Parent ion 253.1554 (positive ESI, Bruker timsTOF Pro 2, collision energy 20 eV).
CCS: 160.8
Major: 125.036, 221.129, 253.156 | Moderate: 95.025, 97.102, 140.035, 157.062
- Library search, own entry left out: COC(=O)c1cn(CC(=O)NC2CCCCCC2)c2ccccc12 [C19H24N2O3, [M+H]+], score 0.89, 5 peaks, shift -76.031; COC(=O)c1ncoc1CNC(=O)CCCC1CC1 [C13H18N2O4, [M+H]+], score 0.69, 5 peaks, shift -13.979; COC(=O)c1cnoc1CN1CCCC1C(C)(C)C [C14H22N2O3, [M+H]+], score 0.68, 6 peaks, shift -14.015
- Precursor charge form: [M+H]+
- Possible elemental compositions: C13H20N2O3 (+2.9 ppm), C11H25O4P (-3.7 ppm), C11H22F2N2S (+3.8 ppm), C13H23ClF2 (+9.9 ppm); 10 CHNOPSFCl formulas within 10 ppm
- Give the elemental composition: C13H20N2O3
- Characteristic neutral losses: CH4O (methanol) to 221.129
- how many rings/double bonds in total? 5
- Which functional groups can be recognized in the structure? amide, methoxy
- Which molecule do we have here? 3-(methoxymethyl)-N-[(1r,4r)-4-methylcyclohexyl]-1,2-oxazole-4-carboxamide
- Can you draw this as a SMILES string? COCc1nocc1C(=O)NC1CCC(C)CC1
